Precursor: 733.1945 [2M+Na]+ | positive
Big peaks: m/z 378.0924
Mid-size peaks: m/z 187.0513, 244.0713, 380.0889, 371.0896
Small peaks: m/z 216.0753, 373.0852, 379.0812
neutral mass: 355.1024
formula: C15H21N3O3S2
smiles: Cc1nn(CC(C)C)c2sc(C(=O)NC3CCS(=O)(=O)C3)cc12
instrument: Bruker timsTOF Pro 2
collision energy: 20/40/60 eV combined
ccs: 270.1
